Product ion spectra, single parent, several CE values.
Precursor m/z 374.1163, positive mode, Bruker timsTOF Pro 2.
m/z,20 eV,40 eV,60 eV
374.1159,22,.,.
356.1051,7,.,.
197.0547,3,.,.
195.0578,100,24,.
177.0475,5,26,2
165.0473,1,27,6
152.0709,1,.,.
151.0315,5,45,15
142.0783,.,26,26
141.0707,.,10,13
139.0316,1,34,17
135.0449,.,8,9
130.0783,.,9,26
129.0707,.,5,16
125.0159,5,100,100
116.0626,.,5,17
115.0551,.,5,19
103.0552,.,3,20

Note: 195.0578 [C11H12ClO+] is the top peak at low CE, replaced by 125.0159 [C7H6Cl+] once the energy is high.
Precursor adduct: [M+H]+. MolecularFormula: C20H20ClNO4. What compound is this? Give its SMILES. O=C(O)c1cccc(CNC(=O)C2(c3ccccc3Cl)CCOCC2)c1. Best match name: 3-({[4-(2-chlorophenyl)oxan-4-yl]formamido}methyl)benzoic acid.
